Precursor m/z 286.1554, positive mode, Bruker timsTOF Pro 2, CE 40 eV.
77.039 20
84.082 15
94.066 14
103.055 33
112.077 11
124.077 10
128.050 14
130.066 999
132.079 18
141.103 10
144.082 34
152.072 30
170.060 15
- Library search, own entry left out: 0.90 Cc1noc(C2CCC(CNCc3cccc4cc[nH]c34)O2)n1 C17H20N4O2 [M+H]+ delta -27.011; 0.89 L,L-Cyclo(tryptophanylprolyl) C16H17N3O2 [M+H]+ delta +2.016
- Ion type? [M+H]+
- Monoisotopic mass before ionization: 285.1477
- Best-fit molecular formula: C16H19N3O2
- Unsaturation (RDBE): 9
- Please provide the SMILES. NC(=O)C1CCCN(C(=O)Cn2ccc3ccccc32)C1
- Compound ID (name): 1-[2-(1H-indol-1-yl)acetyl]piperidine-3-carboxamide
